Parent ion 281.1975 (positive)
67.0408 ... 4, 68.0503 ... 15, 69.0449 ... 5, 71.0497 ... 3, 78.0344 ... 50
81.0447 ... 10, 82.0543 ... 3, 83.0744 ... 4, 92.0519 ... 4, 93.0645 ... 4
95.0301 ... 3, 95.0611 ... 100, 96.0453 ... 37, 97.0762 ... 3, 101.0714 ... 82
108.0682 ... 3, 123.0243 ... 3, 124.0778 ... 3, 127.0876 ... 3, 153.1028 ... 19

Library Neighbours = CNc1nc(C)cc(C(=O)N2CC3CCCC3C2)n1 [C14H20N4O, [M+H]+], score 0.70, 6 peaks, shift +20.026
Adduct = [M+H]+
Candidate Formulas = C14H24N4O2 (+1.1 ppm), C9H25ClN8 (+4.1 ppm), C13H29ClN2O2 (-5.5 ppm), C12H23F3N4 (+9.8 ppm); 7 CHNOPSFCl formulas within 10 ppm
Formula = C14H24N4O2
Smiles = CC(C)OC1CC(NC(=O)N(C)CCn2cccn2)C1
Instrument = Bruker timsTOF Pro 2
Collision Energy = 60 eV
Ccs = 170.7
